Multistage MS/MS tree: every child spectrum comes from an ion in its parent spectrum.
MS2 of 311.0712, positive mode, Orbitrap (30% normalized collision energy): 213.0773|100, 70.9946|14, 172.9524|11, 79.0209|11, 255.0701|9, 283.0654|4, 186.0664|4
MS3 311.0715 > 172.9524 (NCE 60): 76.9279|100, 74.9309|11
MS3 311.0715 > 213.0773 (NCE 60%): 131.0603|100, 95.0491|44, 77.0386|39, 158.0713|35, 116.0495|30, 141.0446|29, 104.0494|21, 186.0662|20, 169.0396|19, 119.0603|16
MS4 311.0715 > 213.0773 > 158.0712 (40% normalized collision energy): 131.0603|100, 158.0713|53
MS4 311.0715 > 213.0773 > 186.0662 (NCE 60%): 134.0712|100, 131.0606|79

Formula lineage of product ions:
C14H11N6OS+ -(C3H2N2S)-> C11H9N4O+ -(C2HNO)-> C9H8N3+
C14H11N6OS+ -(C3H2N2S)-> C11H9N4O+ -(CHN)-> C10H8N3O+
State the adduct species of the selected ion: [M+H]+
What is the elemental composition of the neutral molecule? C14H10N6OS
Write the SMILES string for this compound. O=c1c2cnn(-c3ccccc3)c2ncn1Cc1csnn1
